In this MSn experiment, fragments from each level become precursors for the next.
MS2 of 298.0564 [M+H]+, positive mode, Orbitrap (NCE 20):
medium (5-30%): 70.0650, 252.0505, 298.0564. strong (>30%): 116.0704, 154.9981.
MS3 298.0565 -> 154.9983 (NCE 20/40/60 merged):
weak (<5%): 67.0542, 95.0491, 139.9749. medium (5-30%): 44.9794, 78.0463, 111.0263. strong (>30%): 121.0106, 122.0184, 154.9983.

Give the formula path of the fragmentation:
C13H16NO3S2+ -(C6H9NO3)-> C7H7S2+
- Which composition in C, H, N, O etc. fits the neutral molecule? C13H15NO3S2
- Assigned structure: O=C(O)C1CCCN1C(=O)C1SCCc2sccc21
